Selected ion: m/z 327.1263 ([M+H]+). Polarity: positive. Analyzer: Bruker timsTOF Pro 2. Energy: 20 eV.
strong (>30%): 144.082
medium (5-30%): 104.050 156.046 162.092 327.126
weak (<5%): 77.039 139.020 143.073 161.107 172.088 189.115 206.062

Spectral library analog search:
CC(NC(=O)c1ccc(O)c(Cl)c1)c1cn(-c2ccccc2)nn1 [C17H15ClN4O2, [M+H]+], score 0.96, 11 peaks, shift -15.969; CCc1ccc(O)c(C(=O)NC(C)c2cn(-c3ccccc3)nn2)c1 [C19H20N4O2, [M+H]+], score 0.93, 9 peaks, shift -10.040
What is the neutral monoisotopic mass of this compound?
326.1179
Molecular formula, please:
C17H15FN4O2
Canonical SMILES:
CC(NC(=O)c1ccc(O)cc1F)c1cn(-c2ccccc2)nn1
